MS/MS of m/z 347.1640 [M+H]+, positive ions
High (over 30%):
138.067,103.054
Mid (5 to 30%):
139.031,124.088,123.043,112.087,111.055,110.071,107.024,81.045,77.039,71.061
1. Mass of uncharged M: 346.1560
2. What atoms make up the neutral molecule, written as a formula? C18H23ClN4O
3. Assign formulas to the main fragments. 139.031 C8H8Cl+, 138.067 C6H8N3O+, 103.054 C8H7+, 81.045 C4H5N2+, 77.039 C6H5+
4. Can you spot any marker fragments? 77.039 = phenyl
5. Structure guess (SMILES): Cc1nn(C)c(N)c1C(=O)N(CCc1ccc(Cl)cc1)CC1CC1
6. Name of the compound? 5-amino-N-[2-(4-chlorophenyl)ethyl]-N-(cyclopropylmethyl)-1,3-dimethyl-1H-pyrazole-4-carboxamide
7. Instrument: Bruker timsTOF Pro 2
8. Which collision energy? 60 eV
9. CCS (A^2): 177.4
